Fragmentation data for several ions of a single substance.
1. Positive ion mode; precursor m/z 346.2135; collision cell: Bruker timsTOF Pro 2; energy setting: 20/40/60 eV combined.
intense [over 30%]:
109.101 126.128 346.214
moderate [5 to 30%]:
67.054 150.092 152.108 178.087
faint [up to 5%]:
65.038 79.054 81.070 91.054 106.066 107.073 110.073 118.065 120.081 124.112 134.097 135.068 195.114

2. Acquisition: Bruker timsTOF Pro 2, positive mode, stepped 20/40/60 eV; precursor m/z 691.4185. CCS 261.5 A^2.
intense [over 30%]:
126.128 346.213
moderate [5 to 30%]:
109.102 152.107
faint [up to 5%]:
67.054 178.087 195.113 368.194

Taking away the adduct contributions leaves 345.2062 from 346.2135 as [M+H]+; 345.2056 from 691.4185 as [2M+H]+.
{"formula": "C19H27N3O3", "fragments": "from the [2M+H]+ precursor, 346.213 C19H28N3O3+, 152.107 C9H14NO+, 126.128 C8H16N+, 109.102 C8H13+", "smiles": "C1CCC2C1CCCN2C(=O)NCc1cccc(NC(=O)COC)c1"}
